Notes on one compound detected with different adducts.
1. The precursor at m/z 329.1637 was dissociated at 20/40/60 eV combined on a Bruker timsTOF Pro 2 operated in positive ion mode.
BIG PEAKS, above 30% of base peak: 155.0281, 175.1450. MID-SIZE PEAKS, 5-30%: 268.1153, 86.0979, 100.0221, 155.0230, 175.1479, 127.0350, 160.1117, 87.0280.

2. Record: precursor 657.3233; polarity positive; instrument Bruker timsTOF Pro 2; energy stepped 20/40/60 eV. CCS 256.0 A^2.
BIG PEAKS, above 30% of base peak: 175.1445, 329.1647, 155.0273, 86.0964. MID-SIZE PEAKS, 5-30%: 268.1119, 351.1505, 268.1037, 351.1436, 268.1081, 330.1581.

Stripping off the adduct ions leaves 328.1564 from 329.1637 as [M+H]+, 328.1580 from 657.3233 as [2M+H]+.
MolecularFormula: C14H24N4O3S
Major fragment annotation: from the [M+H]+ precursor, 268.1153 C12H18N3O2S+, 175.1450 C8H19N2O2+, 155.0281 C6H7N2OS+, 100.0221 C4H6NS+, 86.0979 C5H12N+
Putative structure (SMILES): Cc1nc(NC(=O)NC(CC(C)C)C(=O)NCCO)sc1C
